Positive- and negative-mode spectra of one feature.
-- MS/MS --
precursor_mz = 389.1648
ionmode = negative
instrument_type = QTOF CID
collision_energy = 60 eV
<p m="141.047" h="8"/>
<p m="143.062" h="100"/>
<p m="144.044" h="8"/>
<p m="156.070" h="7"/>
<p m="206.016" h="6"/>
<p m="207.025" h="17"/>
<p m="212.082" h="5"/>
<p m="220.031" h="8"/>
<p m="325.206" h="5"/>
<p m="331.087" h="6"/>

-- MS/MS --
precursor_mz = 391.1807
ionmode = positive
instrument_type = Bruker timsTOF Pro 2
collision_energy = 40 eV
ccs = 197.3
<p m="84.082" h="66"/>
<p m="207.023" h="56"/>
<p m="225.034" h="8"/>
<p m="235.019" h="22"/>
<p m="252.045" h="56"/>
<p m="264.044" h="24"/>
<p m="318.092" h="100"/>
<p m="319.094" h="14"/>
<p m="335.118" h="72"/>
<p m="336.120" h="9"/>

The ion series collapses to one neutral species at 390.1721 from 389.1648 as [M-H]-, 390.1734 from 391.1807 as [M+H]+.
FORMULA: C19H26N4O3S
FRAGMENTS: from the [M+H]+ precursor, 335.118 C15H19N4O3S+; 318.092 C15H16N3O3S+; 84.082 C5H10N+
SMILES: CC(C)(C)N1CCC(NC(=O)c2nccc3c(S(N)(=O)=O)cccc23)CC1
